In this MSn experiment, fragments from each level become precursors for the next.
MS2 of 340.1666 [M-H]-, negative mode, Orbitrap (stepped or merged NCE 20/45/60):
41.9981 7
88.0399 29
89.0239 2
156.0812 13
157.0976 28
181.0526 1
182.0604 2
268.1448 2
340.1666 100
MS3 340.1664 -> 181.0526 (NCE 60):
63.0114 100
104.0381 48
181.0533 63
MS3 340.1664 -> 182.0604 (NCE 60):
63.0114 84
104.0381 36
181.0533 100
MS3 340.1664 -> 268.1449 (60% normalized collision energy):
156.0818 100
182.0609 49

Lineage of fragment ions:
C19H22N3O3- -(C7H15N2O2)-> C12H7NO-
C19H22N3O3- -(C7H14N2O2)-> C12H8NO-
C19H22N3O3- -(C3H4O2)-> C16H18N3O-
Question: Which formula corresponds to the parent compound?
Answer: C19H23N3O3
Question: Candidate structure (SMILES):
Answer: COCC(=O)N1CCN(C(=O)c2c[nH]cc2Cc2ccccc2)CC1
